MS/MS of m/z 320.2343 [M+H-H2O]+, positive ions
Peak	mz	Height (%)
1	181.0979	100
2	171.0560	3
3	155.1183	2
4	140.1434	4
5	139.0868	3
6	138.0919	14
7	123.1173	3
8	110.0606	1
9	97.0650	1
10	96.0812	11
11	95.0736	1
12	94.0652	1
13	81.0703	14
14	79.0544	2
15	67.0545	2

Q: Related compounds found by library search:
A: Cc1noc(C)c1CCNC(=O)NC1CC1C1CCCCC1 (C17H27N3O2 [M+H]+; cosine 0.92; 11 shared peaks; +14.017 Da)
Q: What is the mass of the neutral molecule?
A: 337.2365
Q: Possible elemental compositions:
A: C15H32FN3O4 (-0.3 ppm), C18H31N3O3 (+3.1 ppm), C16H28FN7 (-4.3 ppm), C13H32ClN7O (+5.6 ppm), C15H33ClFN5 (-9.7 ppm); 16 CHNOPSFCl formulas within 10 ppm
Q: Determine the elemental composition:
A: C18H31N3O3
Q: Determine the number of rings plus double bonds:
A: 5
Q: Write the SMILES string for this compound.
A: Cc1noc(C)c1C(C)CNC(=O)NCC(C)(O)C1CCCCC1
Q: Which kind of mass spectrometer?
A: Bruker timsTOF Pro 2
Q: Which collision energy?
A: 40 eV
Q: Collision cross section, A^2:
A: 176.9
